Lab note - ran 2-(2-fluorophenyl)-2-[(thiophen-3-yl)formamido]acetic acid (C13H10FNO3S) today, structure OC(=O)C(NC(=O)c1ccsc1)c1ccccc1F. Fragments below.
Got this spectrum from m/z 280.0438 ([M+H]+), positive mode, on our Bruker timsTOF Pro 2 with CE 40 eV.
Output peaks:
ms2 <- data.frame(mass = c(82.996, 110.991, 112.987, 124.056),
  rel = c(10, 100, 6, 10))
CCS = 156.0
